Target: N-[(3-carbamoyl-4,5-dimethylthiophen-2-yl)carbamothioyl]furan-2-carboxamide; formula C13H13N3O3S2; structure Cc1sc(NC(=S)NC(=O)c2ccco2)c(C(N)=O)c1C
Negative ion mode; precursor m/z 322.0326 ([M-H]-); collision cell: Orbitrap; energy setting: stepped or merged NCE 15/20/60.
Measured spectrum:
strong (>30%): 57.975 [CNS-] 211.000 [C8H7N2OS2-]
medium (5-30%): 41.998 [CNO-] 322.032 [C13H12N3O3S2-]
weak (<5%): 110.024 [C5H4NO2-] 135.020 169.043 [C7H9N2OS-] 288.044
